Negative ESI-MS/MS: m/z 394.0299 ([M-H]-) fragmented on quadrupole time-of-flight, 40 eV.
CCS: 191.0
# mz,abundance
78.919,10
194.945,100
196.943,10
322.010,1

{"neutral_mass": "395.0368", "formula": "C17H18BrNO5", "fragments": "194.945 C8H4BrO-; 78.919 Br-", "smiles": "O=C(O)CCN(C(=O)c1cc2cc(Br)ccc2o1)C1CCOCC1"}
